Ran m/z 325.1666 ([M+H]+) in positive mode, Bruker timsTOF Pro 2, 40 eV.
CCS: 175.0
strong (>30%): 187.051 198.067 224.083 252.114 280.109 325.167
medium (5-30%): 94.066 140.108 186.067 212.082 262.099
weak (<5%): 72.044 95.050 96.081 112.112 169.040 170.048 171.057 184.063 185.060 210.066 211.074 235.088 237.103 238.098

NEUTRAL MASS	324.1586
FRAGMENTS	280.109 C16H14N3O2+, 262.099 C16H12N3O+, 252.114 C15H14N3O+, 224.083 C13H10N3O+, 212.082 C12H10N3O+, 198.067 C11H8N3O+, 140.108 C8H14NO+, 94.066 C6H8N+
FORMULA	C18H20N4O2
RDBE	11
GROUPS	amide, aniline nitrogen, benzene ring, piperidine, furan, pyrimidine
SMILES	CN(C)C(=O)C1CCN(c2ncnc3c2oc2ccccc23)CC1
